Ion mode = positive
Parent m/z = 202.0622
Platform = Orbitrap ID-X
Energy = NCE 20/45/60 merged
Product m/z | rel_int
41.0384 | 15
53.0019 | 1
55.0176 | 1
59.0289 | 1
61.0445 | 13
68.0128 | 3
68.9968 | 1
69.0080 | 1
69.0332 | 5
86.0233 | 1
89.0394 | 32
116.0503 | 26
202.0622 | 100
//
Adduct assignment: [M+H]+
Based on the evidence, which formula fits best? C7H8FN3O3
Can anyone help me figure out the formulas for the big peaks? 89.0394 C4H6FO+; 61.0445 C3H6F+; 41.0384 C3H5+
Does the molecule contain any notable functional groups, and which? carboxylic acid
Give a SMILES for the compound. O=C(O)c1cn(C2COCC2F)nn1
